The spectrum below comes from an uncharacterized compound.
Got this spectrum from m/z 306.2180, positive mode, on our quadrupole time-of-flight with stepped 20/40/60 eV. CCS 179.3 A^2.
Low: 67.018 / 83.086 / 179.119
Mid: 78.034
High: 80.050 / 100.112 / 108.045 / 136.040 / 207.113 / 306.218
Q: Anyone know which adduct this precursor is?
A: [M+H]+
Q: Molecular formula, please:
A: C17H27N3O2
Q: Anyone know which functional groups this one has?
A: amide; tertiary amine; pyridine; piperidine
Q: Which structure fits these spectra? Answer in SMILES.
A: CC1CCCN(C(C)(C)CNC(=O)c2ccn(C)c(=O)c2)C1
Q: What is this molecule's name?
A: 1-methyl-N-[2-methyl-2-(3-methylpiperidin-1-yl)propyl]-2-oxo-1,2-dihydropyridine-4-carboxamide
